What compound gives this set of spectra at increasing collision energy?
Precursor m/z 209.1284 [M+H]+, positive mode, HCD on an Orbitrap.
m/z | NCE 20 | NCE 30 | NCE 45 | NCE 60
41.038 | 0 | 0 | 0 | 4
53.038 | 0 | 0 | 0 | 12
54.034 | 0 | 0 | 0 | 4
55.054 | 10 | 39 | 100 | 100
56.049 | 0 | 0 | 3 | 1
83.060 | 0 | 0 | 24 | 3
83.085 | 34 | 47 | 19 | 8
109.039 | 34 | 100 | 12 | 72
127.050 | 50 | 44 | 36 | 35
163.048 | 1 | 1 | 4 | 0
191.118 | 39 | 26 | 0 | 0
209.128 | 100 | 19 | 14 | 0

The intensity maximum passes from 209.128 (C11H17N2O2+) at low energy to 55.054 (C4H7+) at high energy.
1. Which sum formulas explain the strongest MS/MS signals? 191.118 C11H15N2O+; 127.050 C5H7N2O2+; 109.039 C5H5N2O+; 83.085 C6H11+; 83.060 C4H7N2+; 55.054 C4H7+; 53.038 C4H5+
2. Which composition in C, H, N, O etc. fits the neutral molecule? C11H16N2O2
3. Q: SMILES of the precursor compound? C1CCCCC1n1nc(C(=O)O)cc1C
